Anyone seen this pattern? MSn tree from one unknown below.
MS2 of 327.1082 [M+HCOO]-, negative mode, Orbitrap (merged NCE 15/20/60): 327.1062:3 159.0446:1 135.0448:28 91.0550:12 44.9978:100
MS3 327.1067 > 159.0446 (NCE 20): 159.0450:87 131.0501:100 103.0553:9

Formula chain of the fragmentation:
C15H19O8- -(C5H12O6)-> C10H7O2-
{"formula": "C14H18O6", "class": "Organooxygen compounds / Carbohydrates and carbohydrate conjugates", "name": "Phenylacetyl 6-deoxy-alpha-L-talopyranoside", "smiles": "CC1OC(OC(=O)Cc2ccccc2)C(O)C(O)C1O"}
